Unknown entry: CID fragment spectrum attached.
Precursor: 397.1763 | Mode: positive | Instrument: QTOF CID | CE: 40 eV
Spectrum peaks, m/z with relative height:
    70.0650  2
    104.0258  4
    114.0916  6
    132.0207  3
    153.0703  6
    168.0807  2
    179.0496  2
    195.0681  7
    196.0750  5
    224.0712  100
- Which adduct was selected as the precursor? [M+H]+
- If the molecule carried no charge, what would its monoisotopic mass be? 396.1685
- Molecular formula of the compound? C22H24N2O5
- What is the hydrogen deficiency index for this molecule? 12
- Please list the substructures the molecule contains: carboxylic acid; amide; benzene ring
- Report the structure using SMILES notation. O=C(O)CCN(CC1CCCO1)C(=O)c1ccc(C(=O)Nc2ccccc2)cc1
